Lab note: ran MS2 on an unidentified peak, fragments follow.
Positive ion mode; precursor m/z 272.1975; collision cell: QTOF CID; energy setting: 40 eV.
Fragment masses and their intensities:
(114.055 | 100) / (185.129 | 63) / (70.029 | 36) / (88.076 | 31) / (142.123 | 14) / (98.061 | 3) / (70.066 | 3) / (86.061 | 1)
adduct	[M+H]+
formula	C13H25N3O3
smiles	C1CN(C(=O)NC(C)C(C)N2CCOCC2)CCO1
